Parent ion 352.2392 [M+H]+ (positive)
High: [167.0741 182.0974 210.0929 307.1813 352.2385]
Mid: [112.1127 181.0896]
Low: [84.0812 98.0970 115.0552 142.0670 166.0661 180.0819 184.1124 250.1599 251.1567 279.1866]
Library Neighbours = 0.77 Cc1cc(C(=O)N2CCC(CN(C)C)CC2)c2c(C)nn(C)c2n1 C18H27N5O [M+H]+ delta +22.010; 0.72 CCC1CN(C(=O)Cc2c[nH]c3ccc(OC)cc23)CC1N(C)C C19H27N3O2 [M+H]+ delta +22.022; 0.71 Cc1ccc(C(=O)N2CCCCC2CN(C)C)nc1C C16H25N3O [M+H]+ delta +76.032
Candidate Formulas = C22H29N3O (+2.5 ppm), C12H30FN9S (-2.8 ppm), C17H29F4N3 (+6.2 ppm); 17 CHNOPSFCl formulas within 10 ppm
Formula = C22H29N3O
Neutral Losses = C2H7N (dimethylamine or ethylamine) to 307.1813
Smiles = Cc1ccc2nc(C3CC3)cc(C(=O)N(C)CC3(N(C)C)CCC3)c2c1
Instrument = Bruker timsTOF Pro 2
Collision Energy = 20/40/60 eV combined
Ccs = 194.6
